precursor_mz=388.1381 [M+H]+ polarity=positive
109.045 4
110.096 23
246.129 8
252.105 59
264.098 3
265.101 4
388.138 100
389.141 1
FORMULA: C21H22FNO3S
FRAGMENTS: 252.105 C13H18NO2S+, 246.129 C15H17FNO+, 110.096 C7H12N+, 109.045 C7H6F+
SMILES: O=C(Cc1ccc(F)cc1)N1C2CCC1CC(S(=O)(=O)c1ccccc1)C2
INSTRUMENT: Orbitrap ID-X
COLLISION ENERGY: 20% (normalized)
